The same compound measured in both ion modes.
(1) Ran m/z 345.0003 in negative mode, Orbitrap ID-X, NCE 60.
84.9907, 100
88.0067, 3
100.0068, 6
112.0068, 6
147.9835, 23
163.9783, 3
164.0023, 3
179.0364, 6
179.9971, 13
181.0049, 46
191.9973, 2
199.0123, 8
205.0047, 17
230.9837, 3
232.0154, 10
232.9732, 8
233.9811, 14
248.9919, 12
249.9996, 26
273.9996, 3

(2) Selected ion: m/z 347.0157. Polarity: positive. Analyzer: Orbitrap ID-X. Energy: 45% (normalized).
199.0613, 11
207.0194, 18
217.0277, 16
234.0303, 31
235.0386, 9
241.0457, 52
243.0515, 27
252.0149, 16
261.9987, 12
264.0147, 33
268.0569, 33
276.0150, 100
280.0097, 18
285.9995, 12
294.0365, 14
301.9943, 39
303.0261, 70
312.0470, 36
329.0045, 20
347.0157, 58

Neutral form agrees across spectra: 346.0076 from 345.0003 as [M-H]-; 346.0084 from 347.0157 as [M+H]+.
1. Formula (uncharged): C12H6ClF3N4O3
2. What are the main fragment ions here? from the [M+H]+ precursor, 329.0045 C12H5ClF3N4O2+, 312.0470 C12H7F3N4O3+, 303.0261 C11H7ClF3N4O+, 268.0569 C11H7F3N4O+, 243.0515 C11H7N4O3+
3. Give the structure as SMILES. c1c(C(=O)O)cnn1-c1nc2cc(OC(F)(F)F)c(Cl)cc2[nH]1
